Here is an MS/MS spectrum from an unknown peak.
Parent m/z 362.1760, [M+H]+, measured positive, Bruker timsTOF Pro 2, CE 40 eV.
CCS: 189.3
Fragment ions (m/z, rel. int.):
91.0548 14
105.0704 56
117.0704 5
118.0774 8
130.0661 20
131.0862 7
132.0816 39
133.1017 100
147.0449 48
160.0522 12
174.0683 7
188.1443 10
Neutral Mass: 361.1678
Fragments: 147.0449 C9H7O2+, 133.1017 C10H13+, 105.0704 C8H9+
Formula: C23H23NO3
Rdbe: 13
Groups: amide; benzene ring
Smiles: CC(C)c1ccc(CN(C(=O)c2cc(=O)c3ccccc3o2)C2CC2)cc1
